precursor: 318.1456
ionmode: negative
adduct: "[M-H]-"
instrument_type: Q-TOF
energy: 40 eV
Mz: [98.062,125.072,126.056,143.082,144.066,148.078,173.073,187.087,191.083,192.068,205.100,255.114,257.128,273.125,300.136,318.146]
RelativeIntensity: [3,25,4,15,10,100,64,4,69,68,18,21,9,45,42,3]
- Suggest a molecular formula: C16H21N3O4
- Predicted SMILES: NC(=O)C1(O)CCCN(C(=O)c2cc3c([nH]c2=O)CCCC3)C1
- Name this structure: 3-hydroxy-1-(2-oxo-1,2,5,6,7,8-hexahydroquinoline-3-carbonyl)piperidine-3-carboxamide
